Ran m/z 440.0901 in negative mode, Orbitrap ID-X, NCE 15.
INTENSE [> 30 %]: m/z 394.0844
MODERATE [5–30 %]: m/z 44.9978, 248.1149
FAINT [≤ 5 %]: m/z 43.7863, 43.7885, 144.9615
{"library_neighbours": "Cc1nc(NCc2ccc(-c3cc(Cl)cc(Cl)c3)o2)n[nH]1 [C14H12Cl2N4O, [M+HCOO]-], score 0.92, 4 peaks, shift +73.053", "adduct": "[M+HCOO]-", "formula": "C17H19Cl2N5O2", "fragments": "394.0844 C17H18Cl2N5O2-, 248.1149 C11H14N5O2-", "neutral_losses": "CH2O2 (formic acid from the adduct) to 394.0844", "smiles": "Cc1nnc(CNC(=O)C2CCCN2C(=O)c2cc(Cl)ccc2Cl)n1C"}
